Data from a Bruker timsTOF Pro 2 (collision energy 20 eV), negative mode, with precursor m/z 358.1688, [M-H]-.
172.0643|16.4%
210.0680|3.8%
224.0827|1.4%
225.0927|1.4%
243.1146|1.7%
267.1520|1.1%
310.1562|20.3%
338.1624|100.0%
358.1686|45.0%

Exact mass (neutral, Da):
359.1758
Formulas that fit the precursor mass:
C18H22FN5O2 (+0.9 ppm), C11H30N5O4PS (+1.3 ppm), C16H30N3O2PS (-9.9 ppm); 51 CHNOPSFCl formulas within 10 ppm
What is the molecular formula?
C18H22FN5O2
Key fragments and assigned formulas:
338.1624 C18H20N5O2-
Assigned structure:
O=C(CCC1CCCOC1)Nc1cc(-n2nnnc2C2CC2)ccc1F
